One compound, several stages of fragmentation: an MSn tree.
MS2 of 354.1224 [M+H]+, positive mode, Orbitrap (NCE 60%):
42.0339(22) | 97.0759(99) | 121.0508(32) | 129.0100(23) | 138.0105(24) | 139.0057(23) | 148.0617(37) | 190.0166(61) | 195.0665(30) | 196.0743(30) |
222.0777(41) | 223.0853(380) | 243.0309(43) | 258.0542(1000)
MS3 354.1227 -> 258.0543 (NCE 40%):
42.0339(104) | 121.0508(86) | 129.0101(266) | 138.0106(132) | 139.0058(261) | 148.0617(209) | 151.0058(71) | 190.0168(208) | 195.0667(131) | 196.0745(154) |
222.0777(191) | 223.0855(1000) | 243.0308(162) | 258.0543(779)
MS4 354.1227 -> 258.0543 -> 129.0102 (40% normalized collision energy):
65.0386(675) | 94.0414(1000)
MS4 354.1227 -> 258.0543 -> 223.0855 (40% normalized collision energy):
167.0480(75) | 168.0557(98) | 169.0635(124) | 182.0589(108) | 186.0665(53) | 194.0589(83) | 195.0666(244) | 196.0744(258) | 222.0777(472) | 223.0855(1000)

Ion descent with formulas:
C17H17ClN7+ -(C5H8N2)-> C12H9ClN5+ -(Cl)-> C12H9N5+
1. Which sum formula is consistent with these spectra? C17H16ClN7
2. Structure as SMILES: Cc1cc(C)n(-c2nc(Nc3ccc(Cl)cc3)c3ncn(C)c3n2)n1
